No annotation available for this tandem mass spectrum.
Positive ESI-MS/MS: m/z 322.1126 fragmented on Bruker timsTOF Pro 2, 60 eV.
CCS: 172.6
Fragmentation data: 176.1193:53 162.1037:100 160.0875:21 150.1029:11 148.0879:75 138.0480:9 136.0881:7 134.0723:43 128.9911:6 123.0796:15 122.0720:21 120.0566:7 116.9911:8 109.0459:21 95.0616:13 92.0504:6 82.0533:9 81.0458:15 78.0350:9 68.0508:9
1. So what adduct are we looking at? [M+H]+
2. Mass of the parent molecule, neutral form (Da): 321.1044
3. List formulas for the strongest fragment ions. 160.0875 C9H10N3+; 150.1029 C8H12N3+; 128.9911 C6H3ClF+; 116.9911 C5H3ClF+; 109.0459 C7H6F+
4. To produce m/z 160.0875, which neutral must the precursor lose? C7H8ClFO
5. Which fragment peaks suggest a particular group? 109.0459 = fluorobenzyl
6. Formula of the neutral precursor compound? C16H17ClFN3O
7. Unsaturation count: 9
8. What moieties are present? benzene ring; aryl fluoride; aryl chloride
9. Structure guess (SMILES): Fc1ccc(OCCn2nc(C3CC3)nc2C2CC2)c(Cl)c1
